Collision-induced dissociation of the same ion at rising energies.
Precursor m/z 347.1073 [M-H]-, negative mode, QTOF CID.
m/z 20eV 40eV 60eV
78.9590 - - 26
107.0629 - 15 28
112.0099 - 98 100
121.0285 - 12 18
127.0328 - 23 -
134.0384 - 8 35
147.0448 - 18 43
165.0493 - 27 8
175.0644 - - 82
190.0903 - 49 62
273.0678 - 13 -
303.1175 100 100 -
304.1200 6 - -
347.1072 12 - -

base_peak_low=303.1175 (C16H19N2O2S-); base_peak_high=112.0099 (C4H4N2S-)
formula: C17H20N2O4S
smiles: COc1ccc(C2CCCN2Cc2nc(C(=O)O)cs2)c(OC)c1
name: 2-{[2-(2,4-dimethoxyphenyl)pyrrolidin-1-yl]methyl}-1,3-thiazole-4-carboxylic acid
